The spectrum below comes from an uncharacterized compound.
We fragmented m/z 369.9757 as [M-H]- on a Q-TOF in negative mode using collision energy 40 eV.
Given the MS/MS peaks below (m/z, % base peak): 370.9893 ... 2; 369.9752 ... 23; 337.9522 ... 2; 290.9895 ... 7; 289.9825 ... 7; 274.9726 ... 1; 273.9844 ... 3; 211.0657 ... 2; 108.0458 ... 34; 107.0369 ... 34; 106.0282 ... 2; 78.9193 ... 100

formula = C14H14BrNO4S
smiles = COc1cc(C)c(Br)cc1S(=O)(=O)Nc1cccc(O)c1
